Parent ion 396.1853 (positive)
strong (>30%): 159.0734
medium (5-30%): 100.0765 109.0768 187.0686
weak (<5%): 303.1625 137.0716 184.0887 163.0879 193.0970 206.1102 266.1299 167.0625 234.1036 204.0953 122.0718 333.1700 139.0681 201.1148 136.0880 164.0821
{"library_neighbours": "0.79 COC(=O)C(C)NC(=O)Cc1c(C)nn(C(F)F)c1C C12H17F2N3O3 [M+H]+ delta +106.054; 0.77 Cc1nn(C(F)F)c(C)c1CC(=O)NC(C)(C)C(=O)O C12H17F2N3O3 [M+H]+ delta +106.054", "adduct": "[M+H]+", "neutral_mass": "395.1769", "candidate_formulas": "C18H23F2N5O3 (+2.9 ppm), C19H30N3O2PS (-4.1 ppm), C26H22FN3 (-4.4 ppm), C10H27F2N7O5S (+4.5 ppm), C17H25N5O6 (-6.2 ppm); 83 CHNOPSFCl formulas within 10 ppm", "formula": "C18H23F2N5O3", "smiles": "Cc1nn(C(F)F)c(C)c1CC(=O)NC1(c2nc(C3CC3)no2)CCOCC1", "instrument": "Bruker timsTOF Pro 2", "collision_energy": "40 eV", "ccs": "188.8"}
